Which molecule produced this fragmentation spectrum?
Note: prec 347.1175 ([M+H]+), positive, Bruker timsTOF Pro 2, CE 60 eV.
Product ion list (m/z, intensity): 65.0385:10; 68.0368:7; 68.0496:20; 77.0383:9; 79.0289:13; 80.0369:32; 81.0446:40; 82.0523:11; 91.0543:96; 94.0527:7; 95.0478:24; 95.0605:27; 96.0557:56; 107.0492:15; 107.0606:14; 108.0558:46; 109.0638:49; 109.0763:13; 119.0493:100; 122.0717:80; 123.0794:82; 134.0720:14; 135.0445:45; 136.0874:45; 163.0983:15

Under [M+H]+, neutral M equals 347.1175 - 1.0073 = 346.1102 Da.
Formula: C16H18N4O3S, +0.8 ppm, RDBE 10 (one of 88 candidates at 10 ppm).
Taking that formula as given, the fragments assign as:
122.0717 C6H8N3+, loss of C10H11NO3S
119.0493 C8H7O+, loss of C8H12N4O2S
108.0558 C5H6N3+, loss of C11H13NO3S
96.0557 C4H6N3+, loss of C12H13NO3S
91.0543 C7H7+, loss of C9H12N4O3S; benzyl/tropylium
Assign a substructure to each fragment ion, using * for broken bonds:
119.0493 *c1ccc2c(c1)CCO2
96.0557 *N(*)c1cnccn1
Identification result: 2-[4-(2,3-dihydro-1-benzofuran-5-sulfonyl)piperazin-1-yl]pyrazine (C16H18N4O3S) with SMILES O=S(=O)(c1ccc2c(c1)CCO2)N1CCN(c2cnccn2)CC1.
